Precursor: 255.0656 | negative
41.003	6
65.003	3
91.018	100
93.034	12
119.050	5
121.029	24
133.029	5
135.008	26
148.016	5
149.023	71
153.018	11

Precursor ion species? [M-H]-. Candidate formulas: C9H13N4O3P (+1.4 ppm), C15H12O4 (-2.7 ppm), C9H21O2PS2 (+3.2 ppm), C7H14ClFN4O3 (-3.8 ppm), C5H14Cl2N8 (+4.0 ppm); 14 CHNOPSFCl formulas within 5 ppm. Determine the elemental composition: C15H12O4. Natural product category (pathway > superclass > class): Shikimates and Phenylpropanoids > Isoflavonoids > Isoflavanones. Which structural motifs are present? ketone, phenol, benzene ring. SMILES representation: c1(O)ccc2c(c1)OCC(c1ccc(O)cc1)C2=O. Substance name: s-dihydrodaidzein. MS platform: Orbitrap ID-X. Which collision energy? NCE 60.
